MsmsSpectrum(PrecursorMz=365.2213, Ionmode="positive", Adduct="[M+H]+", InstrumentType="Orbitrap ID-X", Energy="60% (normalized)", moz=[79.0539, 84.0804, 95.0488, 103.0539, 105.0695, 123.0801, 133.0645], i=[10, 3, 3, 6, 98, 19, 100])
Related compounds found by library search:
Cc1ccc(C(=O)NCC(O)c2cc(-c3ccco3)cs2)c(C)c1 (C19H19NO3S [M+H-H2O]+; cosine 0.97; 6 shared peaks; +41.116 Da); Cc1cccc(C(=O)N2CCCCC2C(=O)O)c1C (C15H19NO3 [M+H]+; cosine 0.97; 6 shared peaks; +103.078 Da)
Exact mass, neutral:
364.2151
Identify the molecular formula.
C23H28N2O2
Anyone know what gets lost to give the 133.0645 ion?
C14H20N2O
Substructures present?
amide, benzene ring, pyrrolidine
Tentative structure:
Cc1cccc(C(=O)NC2(C)CCN(C(=O)c3cccc(C)c3C)C2)c1C
Structure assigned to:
N-[1-(2,3-dimethylbenzoyl)-3-methylpyrrolidin-3-yl]-2,3-dimethylbenzamide
